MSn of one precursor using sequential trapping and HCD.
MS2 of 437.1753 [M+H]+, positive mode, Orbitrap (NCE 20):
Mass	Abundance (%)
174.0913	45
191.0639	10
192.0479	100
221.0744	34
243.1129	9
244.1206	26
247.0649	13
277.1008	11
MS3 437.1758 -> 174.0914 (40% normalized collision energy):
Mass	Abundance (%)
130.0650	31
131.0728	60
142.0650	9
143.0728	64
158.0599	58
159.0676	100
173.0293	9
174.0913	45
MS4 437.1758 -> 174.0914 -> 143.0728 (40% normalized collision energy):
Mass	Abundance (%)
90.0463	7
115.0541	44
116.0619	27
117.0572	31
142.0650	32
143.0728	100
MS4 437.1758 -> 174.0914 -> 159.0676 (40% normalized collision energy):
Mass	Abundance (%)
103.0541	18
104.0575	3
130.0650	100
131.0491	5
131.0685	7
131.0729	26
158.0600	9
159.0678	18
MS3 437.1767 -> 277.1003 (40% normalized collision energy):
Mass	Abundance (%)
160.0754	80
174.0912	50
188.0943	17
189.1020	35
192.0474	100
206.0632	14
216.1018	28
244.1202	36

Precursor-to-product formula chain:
C22H25N6O2S+ -(C11H13N5OS)-> C11H12NO+ -(CH3O)-> C10H9N+
C22H25N6O2S+ -(C11H13N5OS)-> C11H12NO+ -(CH3)-> C10H9NO+
C22H25N6O2S+ -(C8H8N4)-> C14H17N2O2S+
Question: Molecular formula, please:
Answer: C22H24N6O2S
Question: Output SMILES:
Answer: COc1ccc2c(CCNC(=O)C(C)Sc3nnnn3-c3cccc(C)c3)c[nH]c2c1
